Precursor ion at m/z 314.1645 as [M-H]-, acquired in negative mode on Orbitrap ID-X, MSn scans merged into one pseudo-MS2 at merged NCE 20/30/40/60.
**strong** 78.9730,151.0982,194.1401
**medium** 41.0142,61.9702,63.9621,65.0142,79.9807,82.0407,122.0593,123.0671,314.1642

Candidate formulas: C10H23F2N5O4 (-0.1 ppm), C8H26ClN9S (-0.8 ppm), C15H26ClN3O2 (+1.3 ppm), C13H25N5O2S (-3.6 ppm); 11 CHNOPSFCl formulas within 5 ppm. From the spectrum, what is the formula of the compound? C13H25N5O2S. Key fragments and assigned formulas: 194.1401 C9H16N5-; 151.0982 C7H11N4-; 79.9807 H2NO2S-; 78.9730 HNO2S-; 63.9621 O2S-. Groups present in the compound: sulfonamide; pyrimidine. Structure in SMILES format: N(CCNS(=O)(=O)CCCC)c1cc(NCC)nc(C)n1.
